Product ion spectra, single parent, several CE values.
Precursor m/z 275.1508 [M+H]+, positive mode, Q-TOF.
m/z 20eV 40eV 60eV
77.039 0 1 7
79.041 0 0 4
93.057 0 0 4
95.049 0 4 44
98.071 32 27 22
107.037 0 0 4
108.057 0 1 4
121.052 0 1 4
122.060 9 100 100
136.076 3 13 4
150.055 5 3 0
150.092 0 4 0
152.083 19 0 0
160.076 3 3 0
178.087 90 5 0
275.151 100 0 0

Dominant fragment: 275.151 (C14H19N4O2+) at low energy, 122.060 (C7H8NO+) at high energy.
1. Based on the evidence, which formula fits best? C14H18N4O2
2. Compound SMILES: O=C(CCn1nc(C)nc1C)Nc1ccc(OC)cc1
3. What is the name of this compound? 3-(3,5-dimethyl-1H-1,2,4-triazol-1-yl)-N-(4-methoxyphenyl)propanamide
